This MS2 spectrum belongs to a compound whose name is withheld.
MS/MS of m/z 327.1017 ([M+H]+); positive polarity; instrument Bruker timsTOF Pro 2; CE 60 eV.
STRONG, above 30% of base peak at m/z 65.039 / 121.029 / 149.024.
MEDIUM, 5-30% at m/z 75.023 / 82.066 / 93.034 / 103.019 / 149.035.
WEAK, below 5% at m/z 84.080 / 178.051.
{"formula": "C14H18N2O5S", "groups": "carboxylic acid; amide; sulfonamide; benzene ring; pyrrolidine", "smiles": "C(=O)(NCC1CCN(S(C)(=O)=O)C1)c1ccc(C(=O)O)cc1"}
